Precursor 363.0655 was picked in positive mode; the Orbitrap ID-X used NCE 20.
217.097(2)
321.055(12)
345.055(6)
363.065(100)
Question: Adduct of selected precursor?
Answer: [M+H]+
Question: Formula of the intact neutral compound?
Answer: C18H16Cl2N2O2
Question: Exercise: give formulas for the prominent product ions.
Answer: 345.055 C18H15Cl2N2O+, 321.055 C16H15Cl2N2O+
Question: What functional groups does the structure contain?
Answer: amide; benzene ring; aryl chloride
Question: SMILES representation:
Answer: CC(=O)N1CCCc2ccc(NC(=O)c3ccc(Cl)cc3Cl)cc21
